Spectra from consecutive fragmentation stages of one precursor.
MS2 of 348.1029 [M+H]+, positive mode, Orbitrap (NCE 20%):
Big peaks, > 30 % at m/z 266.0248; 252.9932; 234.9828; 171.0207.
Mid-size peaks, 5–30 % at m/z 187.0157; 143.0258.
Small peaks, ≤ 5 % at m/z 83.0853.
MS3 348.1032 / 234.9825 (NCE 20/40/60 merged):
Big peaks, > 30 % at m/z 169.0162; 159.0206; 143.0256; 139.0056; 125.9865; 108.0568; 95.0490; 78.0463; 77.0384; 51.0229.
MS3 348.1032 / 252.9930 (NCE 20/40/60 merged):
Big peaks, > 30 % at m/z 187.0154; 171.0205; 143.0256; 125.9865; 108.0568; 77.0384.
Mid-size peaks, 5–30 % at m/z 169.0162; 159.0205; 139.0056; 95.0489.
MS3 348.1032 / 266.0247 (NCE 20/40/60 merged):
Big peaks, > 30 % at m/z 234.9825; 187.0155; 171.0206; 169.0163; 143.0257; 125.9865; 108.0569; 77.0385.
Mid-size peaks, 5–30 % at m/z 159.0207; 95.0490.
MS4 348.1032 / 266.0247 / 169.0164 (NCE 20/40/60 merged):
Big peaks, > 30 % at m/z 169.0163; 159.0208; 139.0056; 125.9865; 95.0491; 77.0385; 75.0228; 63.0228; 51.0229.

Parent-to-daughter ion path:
C15H23ClNO4S+, minus C7H15N gives C8H8ClO4S+
C15H23ClNO4S+, minus C6H10 gives C9H13ClNO4S+
FORMULA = C15H22ClNO4S
SMILES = COc1cc(S(=O)(=O)N(C)C2CCCCC2)c(OC)cc1Cl
